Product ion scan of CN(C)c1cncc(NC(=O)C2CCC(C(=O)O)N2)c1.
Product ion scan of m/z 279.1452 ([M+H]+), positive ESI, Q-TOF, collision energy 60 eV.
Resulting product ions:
high, > 30 %: m/z 122.073 [C6H8N3+], 138.104 [C7H12N3+]
mid, 5–30 %: m/z 94.054 [C5H6N2+], 95.062 [C5H7N2+], 148.050, 164.084 [C8H10N3O+]
low, ≤ 5 %: m/z 78.035 [C5H4N+], 91.055, 93.045 [C5H5N2+], 93.058, 107.059, 120.032 [C6H4N2O+], 121.038, 129.056 [C6H9O3+], 137.096, 149.060, 164.091, 174.103, 176.082, 176.119 [C10H14N3+]
Ion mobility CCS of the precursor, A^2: 164.2
